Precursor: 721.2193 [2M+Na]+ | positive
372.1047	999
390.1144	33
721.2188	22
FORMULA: C18H20FNO3S
INSTRUMENT: Bruker timsTOF Pro 2
COLLISION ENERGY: 20 eV
CCS: 274.0
